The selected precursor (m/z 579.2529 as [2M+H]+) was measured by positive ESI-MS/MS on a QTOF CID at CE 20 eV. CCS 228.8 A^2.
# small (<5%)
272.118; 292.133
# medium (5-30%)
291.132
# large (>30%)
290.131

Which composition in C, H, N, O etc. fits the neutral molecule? C15H16FN3O2.
